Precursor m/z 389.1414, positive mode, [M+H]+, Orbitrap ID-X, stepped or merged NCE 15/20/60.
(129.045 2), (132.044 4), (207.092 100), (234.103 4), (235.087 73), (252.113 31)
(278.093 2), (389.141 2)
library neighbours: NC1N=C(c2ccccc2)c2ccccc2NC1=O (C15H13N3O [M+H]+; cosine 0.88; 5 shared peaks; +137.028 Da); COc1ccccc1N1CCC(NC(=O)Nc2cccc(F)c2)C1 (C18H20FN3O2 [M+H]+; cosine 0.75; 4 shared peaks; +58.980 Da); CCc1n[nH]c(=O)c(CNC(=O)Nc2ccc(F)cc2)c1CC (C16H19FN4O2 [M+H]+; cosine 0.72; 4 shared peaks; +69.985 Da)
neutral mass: 388.1336
candidate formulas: C21H24O5S (-0.8 ppm), C22H17FN4O2 (+1.5 ppm), C21H22ClFN2O2 (-3.2 ppm); 64 CHNOPSFCl formulas within 5 ppm
formula: C22H17FN4O2
fragments: 252.113 C15H14N3O+, 235.087 C15H11N2O+, 234.103 C15H12N3+, 207.092 C14H11N2+, 132.044 C8H6NO+
smiles: O=C(Nc1ccccc1F)NC1N=C(c2ccccc2)c2ccccc2NC1=O
